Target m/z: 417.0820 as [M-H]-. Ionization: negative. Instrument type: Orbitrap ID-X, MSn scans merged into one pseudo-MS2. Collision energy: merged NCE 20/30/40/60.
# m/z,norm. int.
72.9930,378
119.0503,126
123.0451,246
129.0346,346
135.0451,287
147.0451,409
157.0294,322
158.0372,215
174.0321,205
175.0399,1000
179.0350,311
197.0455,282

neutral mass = 418.0900
candidate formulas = C15H18F4O9 (+1.4 ppm), C20H18O10 (-1.7 ppm), C17H18F3N2O5P (-3.0 ppm), C20H14F4N4S (+4.2 ppm); 132 CHNOPSFCl formulas within 5 ppm
formula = C20H18O10
class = Cinnamic acids and derivatives
np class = Shikimates and Phenylpropanoids; Phenylpropanoids (C6-C3)
smiles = O=C(O)Cc1c(C=CC(=O)OC(Cc2ccc(O)c(O)c2)C(=O)O)ccc(O)c1O
name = Salvianolic acid D
reported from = Salvia miltiorrhiza, Salvia chinensis, Salvia officinalis
